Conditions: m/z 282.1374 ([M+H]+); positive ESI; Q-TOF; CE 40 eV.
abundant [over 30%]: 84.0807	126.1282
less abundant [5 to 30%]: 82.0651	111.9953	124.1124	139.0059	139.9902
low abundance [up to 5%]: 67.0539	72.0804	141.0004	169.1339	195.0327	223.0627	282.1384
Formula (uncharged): C14H20ClN3O
Exercise: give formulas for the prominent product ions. 139.9902 C6H3ClNO+; 126.1282 C8H16N+; 124.1124 C8H14N+; 111.9953 C5H3ClN+; 84.0807 C5H10N+
Inferred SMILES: CC(C)N1CCC(NC(=O)c2cc(Cl)ccn2)CC1
Name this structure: 4-chloro-N-[1-(propan-2-yl)piperidin-4-yl]pyridine-2-carboxamide
